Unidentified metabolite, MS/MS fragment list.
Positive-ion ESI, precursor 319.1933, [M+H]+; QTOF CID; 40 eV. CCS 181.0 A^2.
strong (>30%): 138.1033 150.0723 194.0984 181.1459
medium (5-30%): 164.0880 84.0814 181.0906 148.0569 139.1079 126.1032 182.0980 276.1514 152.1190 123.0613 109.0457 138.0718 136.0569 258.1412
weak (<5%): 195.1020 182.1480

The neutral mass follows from [M+H]+ as 319.1933 - 1.0073 = 318.1860 Da.
Taking C17H23FN4O from the 19 candidates at 10 ppm (+1.4 ppm error, RDBE 8).
Diagnostic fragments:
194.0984 C11H13FNO+, loss of C6H11N3
164.0880 C10H11FN+, loss of C7H13N3O
150.0723 C9H9FN+, loss of C8H15N3O
148.0569 C9H7FN+, loss of C8H17N3O
84.0814 C5H10N+, loss of C12H14FN3O
Which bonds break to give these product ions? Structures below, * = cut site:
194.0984 *CN1CCOC(c2cccc(F)c2)C1
Formula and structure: C17H23FN4O; CC(C)(C)c1nc(CN2CCOC(c3cccc(F)c3)C2)n[nH]1
